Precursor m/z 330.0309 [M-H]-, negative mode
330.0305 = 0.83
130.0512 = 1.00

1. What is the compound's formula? C14H15Cl2NO4
2. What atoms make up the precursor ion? C14H14Cl2NO4-
3. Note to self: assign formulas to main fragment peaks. 130.0512 C5H8NO3-
4. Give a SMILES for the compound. O=C(O)C1CN(C(=O)CCc2ccc(Cl)cc2Cl)CCO1
5. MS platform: Bruker timsTOF Pro 2
6. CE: 20/40/60 eV combined
7. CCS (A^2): 171.4
